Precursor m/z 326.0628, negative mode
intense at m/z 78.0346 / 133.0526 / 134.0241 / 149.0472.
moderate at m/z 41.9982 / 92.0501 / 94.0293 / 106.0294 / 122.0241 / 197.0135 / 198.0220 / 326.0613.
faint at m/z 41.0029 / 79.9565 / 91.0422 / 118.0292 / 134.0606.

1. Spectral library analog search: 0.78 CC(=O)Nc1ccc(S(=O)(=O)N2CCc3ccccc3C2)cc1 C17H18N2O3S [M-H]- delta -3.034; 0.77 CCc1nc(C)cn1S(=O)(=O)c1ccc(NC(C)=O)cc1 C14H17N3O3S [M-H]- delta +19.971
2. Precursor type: [M-H]-
3. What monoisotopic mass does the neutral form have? 327.0711
4. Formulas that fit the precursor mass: C8H17F4N3O2S2 (+0.7 ppm), C13H17N3O3S2 (-3.2 ppm), C11H16F3N3OS2 (+4.2 ppm), C9H19ClN5O2PS (+4.6 ppm), C12H16ClF2NO5 (+4.8 ppm); 39 CHNOPSFCl formulas within 5 ppm
5. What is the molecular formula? C13H17N3O3S2
6. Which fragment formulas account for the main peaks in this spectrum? 133.0526 C8H7NO-; 92.0501 C6H6N-; 41.9982 CNO-
7. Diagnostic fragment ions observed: 41.9982 = cyanate
8. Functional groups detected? amide, sulfonamide, thioether, benzene ring
9. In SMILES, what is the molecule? CCSC1=NCCN1S(=O)(=O)c1ccc(NC(C)=O)cc1
10. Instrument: Orbitrap ID-X, MSn scans merged into one pseudo-MS2
11. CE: stepped or merged NCE 20/30/40/60
